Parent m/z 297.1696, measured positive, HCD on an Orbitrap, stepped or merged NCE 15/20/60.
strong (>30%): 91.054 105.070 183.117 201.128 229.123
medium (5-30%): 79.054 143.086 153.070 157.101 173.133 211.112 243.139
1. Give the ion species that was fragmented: [M+H]+
2. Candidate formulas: C16H24O5 (-0.2 ppm), C14H26F2O2S (+0.6 ppm), C9H24N6O3S (-2.5 ppm), C10H25N4O4P (+3.3 ppm), C17H20N4O (-4.7 ppm); 11 CHNOPSFCl formulas within 5 ppm
3. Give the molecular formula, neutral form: C16H24O5
4. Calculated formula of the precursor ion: C16H25O5+
5. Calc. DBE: 5
6. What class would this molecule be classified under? Prenol lipids / Sesquiterpenoids
7. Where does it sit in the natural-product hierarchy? Terpenoids / Sesquiterpenoids / Elemane sesquiterpenoids
8. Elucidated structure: C=CC1(C)CC(O)C(C(=C)C(=O)OC)C(O)C1C(=C)CO
9. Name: METHYL 2-[4-ETHENYL-2,6-DIHYDROXY-3-(3-HYDROXYPROP-1-EN-2-YL)-4-METHYLCYCLOHEXYL]PROP-2-ENOATE
